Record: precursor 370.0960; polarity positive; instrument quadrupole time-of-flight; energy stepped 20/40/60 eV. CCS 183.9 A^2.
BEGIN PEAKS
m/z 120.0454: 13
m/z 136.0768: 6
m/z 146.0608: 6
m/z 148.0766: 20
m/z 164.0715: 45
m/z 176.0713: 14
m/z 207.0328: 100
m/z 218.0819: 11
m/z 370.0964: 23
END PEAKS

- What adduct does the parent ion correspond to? [M+H]+
- Predicted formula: C19H16ClN3O3
- Which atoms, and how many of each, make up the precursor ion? C19H17ClN3O3+
- Name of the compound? 4-{2-[3-(3-chlorophenyl)-1,2,4-oxadiazol-5-yl]ethyl}-2-methyl-3,4-dihydro-2H-1,4-benzoxazin-3-one
- SMILES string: c1(Cl)cccc(-c2noc(CCN3C(=O)C(C)Oc4ccccc43)n2)c1
